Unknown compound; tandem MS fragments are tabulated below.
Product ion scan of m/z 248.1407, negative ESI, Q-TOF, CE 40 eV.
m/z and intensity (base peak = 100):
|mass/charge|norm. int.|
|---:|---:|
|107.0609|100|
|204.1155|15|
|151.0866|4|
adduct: [M-H]-
neutral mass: 249.1477
precursor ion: C13H18N3O2-
formula: C13H19N3O2
rdbe: 6
name: rac-(5R,7S)-N-(cyclopropylmethyl)-5,7-dimethyl-1H,4H,5H,7H-pyrano[3,4-c]pyrazole-3-carboxamide
smiles: CC1Cc2c(C(=O)NCC3CC3)n[nH]c2C(C)O1
